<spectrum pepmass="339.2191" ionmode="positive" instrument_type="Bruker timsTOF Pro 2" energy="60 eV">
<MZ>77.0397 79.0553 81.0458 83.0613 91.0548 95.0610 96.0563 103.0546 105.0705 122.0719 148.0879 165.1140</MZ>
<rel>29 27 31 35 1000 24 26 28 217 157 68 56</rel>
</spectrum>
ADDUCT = [M+H]+
FORMULA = C20H26N4O
SMILES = c1ccc(N2CCN(C(=O)C(Cc3ccccc3)C(C)C)CC2)nn1
